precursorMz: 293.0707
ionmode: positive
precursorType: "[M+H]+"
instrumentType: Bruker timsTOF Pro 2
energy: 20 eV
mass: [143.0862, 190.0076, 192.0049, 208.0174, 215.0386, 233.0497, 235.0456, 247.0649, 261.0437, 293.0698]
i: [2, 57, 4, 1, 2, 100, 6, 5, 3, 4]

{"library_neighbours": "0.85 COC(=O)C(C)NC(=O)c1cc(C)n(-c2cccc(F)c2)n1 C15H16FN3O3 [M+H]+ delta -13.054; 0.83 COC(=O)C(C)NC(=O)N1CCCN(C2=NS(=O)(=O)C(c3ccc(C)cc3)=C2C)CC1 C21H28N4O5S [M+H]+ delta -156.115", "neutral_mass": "292.0630", "formula": "C12H12N4O3S", "fragments": "247.0649 C11H11N4OS+; 233.0497 C10H9N4OS+; 190.0076 C8H4N3OS+", "neutral_losses": "CH2O2 (formic acid (or H2O + CO)) to 247.0649", "smiles": "COC(=O)C(C)NC(=O)c1csc(-c2cnccn2)n1"}
